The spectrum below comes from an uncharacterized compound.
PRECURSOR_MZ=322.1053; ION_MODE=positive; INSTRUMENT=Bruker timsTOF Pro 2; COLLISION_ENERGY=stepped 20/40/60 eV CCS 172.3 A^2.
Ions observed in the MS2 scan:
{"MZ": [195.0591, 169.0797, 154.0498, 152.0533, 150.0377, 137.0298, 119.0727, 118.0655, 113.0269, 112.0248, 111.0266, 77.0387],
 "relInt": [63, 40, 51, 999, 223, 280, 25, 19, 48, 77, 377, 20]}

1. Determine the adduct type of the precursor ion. [M+H]+
2. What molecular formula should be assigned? C15H19N3OS2
3. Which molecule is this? 3-[cyclopropyl(4-methyl-1,3-thiazol-2-yl)methyl]-1-[(3-methylthiophen-2-yl)methyl]urea
4. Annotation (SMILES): Cc1csc(C(NC(=O)NCc2sccc2C)C2CC2)n1
